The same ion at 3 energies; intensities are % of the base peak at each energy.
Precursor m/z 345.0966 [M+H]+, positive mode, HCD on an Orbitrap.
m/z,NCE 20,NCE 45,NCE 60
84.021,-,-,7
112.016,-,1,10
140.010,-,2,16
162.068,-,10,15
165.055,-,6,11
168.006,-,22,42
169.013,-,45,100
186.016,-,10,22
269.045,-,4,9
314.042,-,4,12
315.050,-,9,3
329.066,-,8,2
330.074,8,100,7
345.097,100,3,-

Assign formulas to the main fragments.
330.074 C17H14O7+, 314.042 C16H10O7+, 165.055 C9H9O3+
What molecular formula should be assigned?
C18H16O7
To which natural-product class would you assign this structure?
Shikimates and Phenylpropanoids; Flavonoids
Inferred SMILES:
COc1ccc(-c2cc(=O)c3c(O)c(OC)c(O)cc3o2)cc1OC
Known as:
Eupatilin
